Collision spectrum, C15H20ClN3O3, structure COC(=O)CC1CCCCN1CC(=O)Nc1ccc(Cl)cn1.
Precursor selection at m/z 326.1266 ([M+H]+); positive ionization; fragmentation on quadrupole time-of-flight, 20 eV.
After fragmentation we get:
peak 158.118 I=19 (C8H16NO2+), peak 169.017 I=30 (C7H6ClN2O+), peak 170.118 I=68 (C9H16NO2+), peak 252.090 I=100 (C12H15ClN3O+), peak 326.127 I=79 (C15H21ClN3O3+)
Ion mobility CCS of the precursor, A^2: 176.1
